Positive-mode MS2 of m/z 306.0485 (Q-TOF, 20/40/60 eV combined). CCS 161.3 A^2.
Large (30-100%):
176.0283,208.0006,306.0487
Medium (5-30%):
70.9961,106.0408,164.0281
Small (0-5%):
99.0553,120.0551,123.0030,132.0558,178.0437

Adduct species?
[M+H]+
Chemical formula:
C12H11N5OS2
SMILES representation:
Cc1nnc(CSCc2csc(-c3ncccn3)n2)o1
Known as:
2-[4-({[(5-methyl-1,3,4-oxadiazol-2-yl)methyl]sulfanyl}methyl)-1,3-thiazol-2-yl]pyrimidine
